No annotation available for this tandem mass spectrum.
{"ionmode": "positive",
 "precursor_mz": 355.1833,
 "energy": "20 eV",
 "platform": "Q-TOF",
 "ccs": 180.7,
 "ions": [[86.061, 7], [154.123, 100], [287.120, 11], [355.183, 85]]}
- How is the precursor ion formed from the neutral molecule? [M+H]+
- MolecularFormula: C18H24F2N2O3
- Enter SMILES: O=C(NCc1cccc(OC(F)F)c1)C1COCCN1C1CCCC1
